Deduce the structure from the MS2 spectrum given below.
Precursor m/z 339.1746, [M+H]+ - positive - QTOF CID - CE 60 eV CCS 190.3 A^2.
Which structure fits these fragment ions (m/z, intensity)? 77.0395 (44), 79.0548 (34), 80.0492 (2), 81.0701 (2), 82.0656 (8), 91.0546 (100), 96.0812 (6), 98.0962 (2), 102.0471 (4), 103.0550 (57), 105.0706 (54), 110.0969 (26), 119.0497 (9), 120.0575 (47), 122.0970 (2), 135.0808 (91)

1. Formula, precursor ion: C17H27N2O3S+
2. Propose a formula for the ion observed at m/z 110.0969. C7H12N+
3. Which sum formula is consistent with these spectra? C17H26N2O3S
4. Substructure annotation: methoxy, secondary amine, sulfonamide, benzene ring, piperidine, pyrrolidine
5. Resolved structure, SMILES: COc1c(C)cc(C)cc1S(=O)(=O)N1CCC2(CCNC2)CC1
